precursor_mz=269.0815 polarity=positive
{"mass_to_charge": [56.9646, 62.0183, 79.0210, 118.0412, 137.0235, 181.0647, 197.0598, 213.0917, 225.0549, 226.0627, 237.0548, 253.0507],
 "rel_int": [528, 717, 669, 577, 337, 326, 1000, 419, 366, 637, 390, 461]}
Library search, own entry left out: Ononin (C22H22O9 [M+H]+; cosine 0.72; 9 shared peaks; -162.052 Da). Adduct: [M+H-H2O]+. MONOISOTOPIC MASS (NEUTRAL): 286.0841. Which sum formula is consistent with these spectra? C16H14O5. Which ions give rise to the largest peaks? 253.0507 C15H9O4+, 237.0548 C15H9O3+, 226.0627 C14H10O3+, 225.0549 C14H9O3+, 213.0917 C14H13O2+, 197.0598 C13H9O2+, 137.0235 C7H5O3+, 118.0412 C8H6O+. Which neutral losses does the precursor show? CH4O (methanol) to 237.0548. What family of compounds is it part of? Flavonoids / O-methylated flavonoids. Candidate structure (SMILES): COc1ccc(C2CC(=O)c3c(O)cc(O)cc3O2)cc1. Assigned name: Isosakuranetin. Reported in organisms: Chromolaena odorata, Artemisia campestris, Populus tremuloides, Populus grandidentata, among others. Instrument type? Orbitrap ID-X. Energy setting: NCE 60%.
